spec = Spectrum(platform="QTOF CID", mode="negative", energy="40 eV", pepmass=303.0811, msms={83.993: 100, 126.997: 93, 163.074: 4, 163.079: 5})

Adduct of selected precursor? [M-H]-. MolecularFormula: C15H16N2O3S. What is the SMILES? Cc1ccccc1CC(CNC(=O)c1cscn1)C(=O)O.
